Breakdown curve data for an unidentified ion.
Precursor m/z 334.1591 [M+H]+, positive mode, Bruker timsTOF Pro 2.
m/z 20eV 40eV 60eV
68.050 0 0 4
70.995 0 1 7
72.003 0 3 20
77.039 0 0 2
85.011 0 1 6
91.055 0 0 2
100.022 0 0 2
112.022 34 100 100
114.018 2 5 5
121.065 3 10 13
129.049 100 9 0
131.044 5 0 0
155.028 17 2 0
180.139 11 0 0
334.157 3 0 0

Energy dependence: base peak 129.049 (C5H9N2S+) at low CE -> 112.022 (C5H6NS+) at high CE.
FRAGMENTS	180.139 C11H18NO+; 155.028 C6H7N2OS+; 129.049 C5H9N2S+; 121.065 C8H9O+; 112.022 C5H6NS+
FORMULA	C17H23N3O2S
SMILES	COc1ccc(CCC(C)NC(=O)NCc2nc(C)cs2)cc1
